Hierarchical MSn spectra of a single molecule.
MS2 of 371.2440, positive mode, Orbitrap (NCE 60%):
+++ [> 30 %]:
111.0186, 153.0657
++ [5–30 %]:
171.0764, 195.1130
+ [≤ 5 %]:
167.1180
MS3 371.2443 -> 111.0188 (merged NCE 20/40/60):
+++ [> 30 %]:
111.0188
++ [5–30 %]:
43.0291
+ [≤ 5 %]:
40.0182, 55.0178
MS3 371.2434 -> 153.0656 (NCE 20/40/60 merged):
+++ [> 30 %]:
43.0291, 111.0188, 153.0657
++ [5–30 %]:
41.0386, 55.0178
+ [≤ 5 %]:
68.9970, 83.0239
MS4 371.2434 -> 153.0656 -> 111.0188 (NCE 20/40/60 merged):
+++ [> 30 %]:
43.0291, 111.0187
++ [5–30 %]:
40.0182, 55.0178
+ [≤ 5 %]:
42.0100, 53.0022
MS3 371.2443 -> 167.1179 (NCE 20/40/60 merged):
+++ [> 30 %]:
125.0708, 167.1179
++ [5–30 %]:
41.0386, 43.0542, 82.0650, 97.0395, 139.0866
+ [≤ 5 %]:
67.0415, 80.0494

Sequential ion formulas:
C21H31N4O2+ -(C14H22N2)-> C7H9N2O2+ -(C3H6)-> C4H3N2O2+
C21H31N4O2+ -(C12H16N2O)-> C9H15N2O+
Q: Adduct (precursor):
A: [M+H]+
Q: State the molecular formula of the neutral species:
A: C21H30N4O2
Q: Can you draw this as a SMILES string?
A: CCCOc1nn(CCC)cc1C(=O)N1CCN(Cc2ccccc2)CC1
